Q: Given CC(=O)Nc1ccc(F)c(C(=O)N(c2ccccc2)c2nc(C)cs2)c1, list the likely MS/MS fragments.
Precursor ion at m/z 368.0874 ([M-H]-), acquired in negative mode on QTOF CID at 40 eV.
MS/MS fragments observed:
 ProductMz  Intensity      label
  151.0430      100.0
  136.0208       33.1   C7H3FNO-
  117.0474       32.1
  291.0202       21.5
  189.0454       21.2
  117.0440       20.8
  277.0675       16.9
  210.0779        7.1
  270.0840        2.5
  220.0963        2.2
  327.0582        2.2
  177.0575        2.0
  221.9774        2.0
Collision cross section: 196.2
